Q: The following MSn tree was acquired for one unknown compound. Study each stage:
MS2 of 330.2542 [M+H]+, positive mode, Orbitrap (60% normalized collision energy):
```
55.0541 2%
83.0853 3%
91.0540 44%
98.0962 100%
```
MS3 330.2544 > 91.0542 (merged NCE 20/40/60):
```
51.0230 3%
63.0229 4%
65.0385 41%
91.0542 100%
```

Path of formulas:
C20H32N3O+ -(C13H25N3O)-> C7H7+
{"formula": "C20H31N3O", "smiles": "N1CCC(CN(Cc2ccccc2)C(=O)NC2CCCCC2)CC1"}
